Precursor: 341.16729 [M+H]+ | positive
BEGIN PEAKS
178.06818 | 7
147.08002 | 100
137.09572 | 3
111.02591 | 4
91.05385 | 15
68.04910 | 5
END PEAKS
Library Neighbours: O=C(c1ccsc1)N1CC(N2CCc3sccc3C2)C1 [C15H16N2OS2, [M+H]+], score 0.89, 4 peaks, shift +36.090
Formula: C20H24N2OS
Diagnostic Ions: 91.05385 = benzyl/tropylium
Smiles: c1csc2c1CN(C1CN(C(=O)c3ccc(CCC)cc3)C1)CC2
Instrument: Orbitrap ID-X
Collision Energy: 60% (normalized)
